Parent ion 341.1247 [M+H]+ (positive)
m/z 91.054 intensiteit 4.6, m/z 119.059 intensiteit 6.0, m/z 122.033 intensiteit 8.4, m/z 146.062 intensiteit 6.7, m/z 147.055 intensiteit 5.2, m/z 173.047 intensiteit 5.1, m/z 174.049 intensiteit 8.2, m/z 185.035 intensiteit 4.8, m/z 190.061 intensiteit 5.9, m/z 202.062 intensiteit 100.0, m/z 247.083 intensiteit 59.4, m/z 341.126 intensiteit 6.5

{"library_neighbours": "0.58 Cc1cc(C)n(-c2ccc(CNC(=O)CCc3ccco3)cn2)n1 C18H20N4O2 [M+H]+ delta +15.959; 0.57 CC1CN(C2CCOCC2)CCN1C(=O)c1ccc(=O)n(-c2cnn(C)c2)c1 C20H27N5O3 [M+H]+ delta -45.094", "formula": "C17H16N4O4", "fragments": "247.083 C11H11N4O3+; 202.062 C10H8N3O2+; 190.061 C9H8N3O2+; 185.035 C10H5N2O2+; 91.054 C7H7+", "smiles": "NC(=O)Cn1ccc(NC(=O)c2occc2COc2ccccc2)n1", "instrument": "Bruker timsTOF Pro 2", "collision_energy": "stepped 20/40/60 eV", "ccs": "181.9"}
